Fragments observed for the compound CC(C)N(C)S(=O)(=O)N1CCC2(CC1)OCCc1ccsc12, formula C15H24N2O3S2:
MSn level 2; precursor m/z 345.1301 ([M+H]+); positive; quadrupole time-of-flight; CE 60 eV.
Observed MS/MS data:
78.001 17
91.054 26
93.996 85
97.011 29
110.019 21
111.027 35
115.054 16
123.026 24
128.062 18
129.070 28
134.019 38
135.027 61
147.027 85
148.035 74
153.037 100
162.038 16
163.058 30
164.054 36
165.038 18
190.069 17
